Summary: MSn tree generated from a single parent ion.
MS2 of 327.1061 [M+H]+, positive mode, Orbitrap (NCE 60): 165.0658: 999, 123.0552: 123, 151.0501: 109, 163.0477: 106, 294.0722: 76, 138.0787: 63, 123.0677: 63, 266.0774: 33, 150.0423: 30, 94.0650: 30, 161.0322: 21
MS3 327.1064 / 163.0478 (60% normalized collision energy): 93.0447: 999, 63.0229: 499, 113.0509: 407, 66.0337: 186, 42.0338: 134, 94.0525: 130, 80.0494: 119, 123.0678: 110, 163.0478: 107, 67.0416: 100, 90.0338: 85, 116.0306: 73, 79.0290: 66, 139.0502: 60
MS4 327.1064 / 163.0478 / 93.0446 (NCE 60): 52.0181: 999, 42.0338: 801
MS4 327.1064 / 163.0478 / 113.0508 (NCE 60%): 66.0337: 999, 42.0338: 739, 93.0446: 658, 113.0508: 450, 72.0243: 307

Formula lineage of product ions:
C14H14F3N4O2+, minus C8H8N2O2 gives C6H6F3N2+, minus CHF3 gives C5H5N2+
C14H14F3N4O2+, minus C8H8N2O2 gives C6H6F3N2+, minus CF2 gives C5H6FN2+
Based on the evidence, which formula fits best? C14H13F3N4O2
SMILES: COc1cc(CNC(=O)c2cc(C(F)(F)F)nc(C)n2)ccn1
Name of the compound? N-[(2-Methoxypyridin-4-yl)methyl]-2-methyl-6-(trifluoromethyl)pyrimidine-4-carboxamide
